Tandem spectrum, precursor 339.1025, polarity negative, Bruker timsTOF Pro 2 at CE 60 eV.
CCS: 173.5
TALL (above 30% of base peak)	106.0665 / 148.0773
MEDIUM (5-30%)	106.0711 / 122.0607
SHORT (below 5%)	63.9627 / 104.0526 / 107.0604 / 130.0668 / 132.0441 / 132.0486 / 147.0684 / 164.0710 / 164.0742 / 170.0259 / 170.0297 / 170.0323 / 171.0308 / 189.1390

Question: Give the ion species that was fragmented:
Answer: [M-H]-
Question: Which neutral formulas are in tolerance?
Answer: C14H26FO2PS2 (+0.6 ppm), C15H20N2O5S (+1.4 ppm), C11H16N8O3S (+9.3 ppm); 85 CHNOPSFCl formulas within 10 ppm
Question: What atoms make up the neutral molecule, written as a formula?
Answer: C15H20N2O5S
Question: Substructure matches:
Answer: carboxylic acid; amide; sulfonamide; benzene ring; piperidine
Question: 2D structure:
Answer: c1cc(S(=O)(=O)N2CCCCC2C(=O)O)cc(NC(C)=O)c1C
